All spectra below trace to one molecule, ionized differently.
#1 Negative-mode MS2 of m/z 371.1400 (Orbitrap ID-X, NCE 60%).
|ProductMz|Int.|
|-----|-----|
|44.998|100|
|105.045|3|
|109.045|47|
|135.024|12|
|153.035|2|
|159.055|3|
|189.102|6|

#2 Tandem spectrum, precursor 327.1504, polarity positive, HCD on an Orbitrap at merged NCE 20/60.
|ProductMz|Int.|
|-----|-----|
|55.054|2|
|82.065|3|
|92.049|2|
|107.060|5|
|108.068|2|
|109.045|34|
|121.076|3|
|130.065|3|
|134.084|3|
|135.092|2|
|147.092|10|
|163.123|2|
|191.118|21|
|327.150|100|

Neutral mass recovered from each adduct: 326.1418 from 371.1400 as [M+HCOO]-; 326.1431 from 327.1504 as [M+H]+.
FORMULA	C19H19FN2O2
FRAGMENTS	from the [M+HCOO]- precursor, 189.102 C11H13N2O-; 159.055 C9H7N2O-; 109.045 C7H6F-
SMILES	O=C(Cc1ccc(F)cc1)Nc1ccc(N2CCCCC2=O)cc1
